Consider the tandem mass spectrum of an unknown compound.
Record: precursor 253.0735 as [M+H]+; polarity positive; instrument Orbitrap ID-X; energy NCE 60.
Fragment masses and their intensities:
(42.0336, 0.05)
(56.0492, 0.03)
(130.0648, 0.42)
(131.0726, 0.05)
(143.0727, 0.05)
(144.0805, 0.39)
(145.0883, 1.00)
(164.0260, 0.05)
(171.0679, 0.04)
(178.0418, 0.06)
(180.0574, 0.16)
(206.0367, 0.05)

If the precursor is [M+H]+, then M = 253.0735 - 1.0073 = 252.0662 Da.
Accurate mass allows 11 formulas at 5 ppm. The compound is C12H13ClN2O2 (-1.3 ppm, 7 rings plus double bonds).
Working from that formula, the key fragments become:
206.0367 C11H9ClNO+, loss of CH5NO
180.0574 C10H11ClN+, loss of C2H3NO2
178.0418 C10H9ClN+, loss of C2H5NO2
145.0883 C10H11N+, loss of C2H3ClNO2
144.0805 C10H10N+, loss of C2H4ClNO2
143.0727 C10H9N+, loss of C2H5ClNO2
130.0648 C9H8N+, loss of C3H6ClNO2
The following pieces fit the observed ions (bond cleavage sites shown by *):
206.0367 *OC1(c2cc(Cl)ccc2*)CCNCC1
Structure: O=C1Nc2ccc(Cl)cc2C2(CCNCC2)O1 (C12H13ClN2O2).
